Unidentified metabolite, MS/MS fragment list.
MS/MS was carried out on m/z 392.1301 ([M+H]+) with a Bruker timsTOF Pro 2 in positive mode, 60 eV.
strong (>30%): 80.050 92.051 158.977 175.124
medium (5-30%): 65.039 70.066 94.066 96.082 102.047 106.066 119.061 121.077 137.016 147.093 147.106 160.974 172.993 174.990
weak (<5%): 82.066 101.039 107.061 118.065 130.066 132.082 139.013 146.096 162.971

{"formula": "C20H23Cl2N3O", "smiles": "O=C(CCc1ccc(Cl)cc1Cl)NC1CCN(Cc2ccncc2)CC1", "name": "3-(2,4-dichlorophenyl)-N-{1-[(pyridin-4-yl)methyl]piperidin-4-yl}propanamide"}
